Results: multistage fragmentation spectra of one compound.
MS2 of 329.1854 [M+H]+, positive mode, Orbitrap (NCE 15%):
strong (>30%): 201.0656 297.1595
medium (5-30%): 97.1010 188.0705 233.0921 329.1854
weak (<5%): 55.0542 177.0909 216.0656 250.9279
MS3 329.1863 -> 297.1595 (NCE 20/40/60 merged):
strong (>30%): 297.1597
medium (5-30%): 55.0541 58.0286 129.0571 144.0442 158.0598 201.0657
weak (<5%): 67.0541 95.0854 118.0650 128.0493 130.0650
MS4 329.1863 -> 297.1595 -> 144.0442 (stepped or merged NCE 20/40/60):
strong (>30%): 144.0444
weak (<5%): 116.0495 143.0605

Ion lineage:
C19H25N2O3+ -(CH4O)-> C18H21N2O2+ -(C9H15NO)-> C9H6NO+
Question: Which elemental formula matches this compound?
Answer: C19H24N2O3
Question: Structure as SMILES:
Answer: COC(=O)c1cn(CC(=O)NC2CCCCCC2)c2ccccc12
